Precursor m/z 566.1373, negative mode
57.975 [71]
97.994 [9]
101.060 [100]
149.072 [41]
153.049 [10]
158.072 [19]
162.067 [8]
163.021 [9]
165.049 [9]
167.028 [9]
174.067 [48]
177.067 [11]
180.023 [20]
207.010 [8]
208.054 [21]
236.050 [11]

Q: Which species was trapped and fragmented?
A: [M-H]-
Q: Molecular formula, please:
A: C23H29N5O8S2
Q: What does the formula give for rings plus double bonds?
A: 12
Q: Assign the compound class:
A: Beta lactams
Q: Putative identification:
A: Cefcapene pivoxil
Q: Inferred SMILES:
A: CCC=C(C(=O)NC1C(=O)N2C(C(=O)OCOC(=O)C(C)(C)C)=C(COC(N)=O)CSC12)c1csc(N)n1
Q: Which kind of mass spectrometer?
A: Orbitrap ID-X
Q: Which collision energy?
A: NCE 60%
